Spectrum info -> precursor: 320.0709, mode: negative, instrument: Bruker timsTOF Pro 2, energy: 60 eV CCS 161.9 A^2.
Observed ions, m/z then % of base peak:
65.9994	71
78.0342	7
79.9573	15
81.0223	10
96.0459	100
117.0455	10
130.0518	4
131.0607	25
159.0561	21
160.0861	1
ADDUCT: [M-H]-
NEUTRAL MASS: 321.0783
PRECURSOR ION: C14H14N3O4S-
FRAGMENTS: 159.0561 C9H7N2O-; 131.0607 C8H7N2-; 117.0455 C7H5N2-; 96.0459 C5H6NO-; 81.0223 C4H3NO-; 79.9573 O3S-; 78.0342 C5H4N-; 65.9994 C3NO-
FORMULA: C14H15N3O4S
RDBE: 9
GROUPS: lactam; aniline nitrogen; sulfonamide; benzene ring
SMILES: Cc1noc(C)c1S(=O)(=O)N1c2ccccc2NC(=O)C1C
